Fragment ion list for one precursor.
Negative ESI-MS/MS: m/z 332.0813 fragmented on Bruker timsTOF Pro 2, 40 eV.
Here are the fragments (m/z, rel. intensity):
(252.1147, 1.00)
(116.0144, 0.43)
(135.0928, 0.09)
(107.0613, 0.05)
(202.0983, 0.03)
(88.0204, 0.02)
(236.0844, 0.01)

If [M-H]- is correct, the neutral compound is 332.0813 + 1.0073 = 333.0886 Da.
75 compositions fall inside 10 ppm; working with C16H16ClN3O3 (+1.7 ppm; RDBE 10).
MS2 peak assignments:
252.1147 C15H14N3O-, loss of CHClO2
135.0928 C8H11N2-, loss of C8H4ClNO3
116.0144 C7H2NO-, loss of C9H13ClN2O2
Identified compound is 2-chloro-5-[2-methyl-4-(propan-2-yl)pyrimidine-5-amido]benzoic acid; C16H16ClN3O3; Cc1ncc(C(=O)Nc2ccc(Cl)c(C(=O)O)c2)c(C(C)C)n1
